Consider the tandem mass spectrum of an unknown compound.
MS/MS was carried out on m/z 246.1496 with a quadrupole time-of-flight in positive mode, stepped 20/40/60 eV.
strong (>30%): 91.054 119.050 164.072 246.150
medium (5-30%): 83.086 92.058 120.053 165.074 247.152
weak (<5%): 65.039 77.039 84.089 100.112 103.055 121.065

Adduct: [M+H]+
Formula: C15H19NO2
Smiles: O=C(NC1CCCCC1)C1Cc2ccccc2O1
Name: N-cyclohexyl-2,3-dihydro-1-benzofuran-2-carboxamide
